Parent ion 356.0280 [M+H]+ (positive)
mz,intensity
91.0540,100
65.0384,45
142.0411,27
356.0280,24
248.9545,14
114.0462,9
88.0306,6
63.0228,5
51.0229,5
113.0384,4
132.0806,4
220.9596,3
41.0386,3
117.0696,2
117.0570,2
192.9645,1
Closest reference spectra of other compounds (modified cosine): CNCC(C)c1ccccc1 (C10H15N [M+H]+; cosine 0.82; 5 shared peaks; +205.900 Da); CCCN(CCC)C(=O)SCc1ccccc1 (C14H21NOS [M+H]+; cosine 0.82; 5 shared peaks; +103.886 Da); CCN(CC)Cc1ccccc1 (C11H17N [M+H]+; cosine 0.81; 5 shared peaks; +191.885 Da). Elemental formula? C18H14BrNO2. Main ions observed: 248.9545 C11H6BrO2+; 142.0411 C10H6O+; 114.0462 C9H6+; 91.0540 C7H7+; 88.0306 C7H4+; 65.0384 C5H5+; 63.0228 C5H3+; 51.0229 C4H3+. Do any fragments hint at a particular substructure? 91.0540 = benzyl/tropylium. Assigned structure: O=C(NCc1ccccc1)C1=Cc2cc(Br)ccc2OC=C1. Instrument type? Orbitrap ID-X, MSn scans merged into one pseudo-MS2. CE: NCE 20/30/40/60 merged.
